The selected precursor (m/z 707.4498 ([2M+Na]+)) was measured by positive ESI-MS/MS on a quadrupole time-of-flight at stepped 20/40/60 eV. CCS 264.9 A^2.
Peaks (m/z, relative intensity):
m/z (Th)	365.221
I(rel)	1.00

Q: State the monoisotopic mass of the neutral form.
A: 342.2307
Q: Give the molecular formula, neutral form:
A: C21H30N2O2
Q: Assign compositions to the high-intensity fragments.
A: 365.221 C21H30N2NaO2+
